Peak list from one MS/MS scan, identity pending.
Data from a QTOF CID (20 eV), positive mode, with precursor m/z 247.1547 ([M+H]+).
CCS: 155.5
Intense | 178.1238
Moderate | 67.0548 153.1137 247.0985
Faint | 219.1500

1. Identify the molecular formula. C13H18N4O
2. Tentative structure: O=C(C1CC=CC1)N1CCCC1Cn1ccnn1
3. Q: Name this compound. 1-{[(2S)-1-(cyclopent-3-ene-1-carbonyl)pyrrolidin-2-yl]methyl}-1H-1,2,3-triazole
